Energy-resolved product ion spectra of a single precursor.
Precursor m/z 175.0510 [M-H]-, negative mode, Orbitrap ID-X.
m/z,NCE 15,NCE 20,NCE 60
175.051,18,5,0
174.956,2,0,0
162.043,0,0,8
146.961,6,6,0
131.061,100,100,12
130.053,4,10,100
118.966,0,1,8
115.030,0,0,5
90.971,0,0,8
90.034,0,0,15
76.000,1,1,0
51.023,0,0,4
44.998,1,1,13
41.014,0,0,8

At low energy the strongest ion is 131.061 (C8H7N2-), but at high energy 130.053 (C8H6N2-) outgrows it.
{"formula": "C9H8N2O2", "smiles": "Cc1c(C(=O)O)ccc2cncn12"}
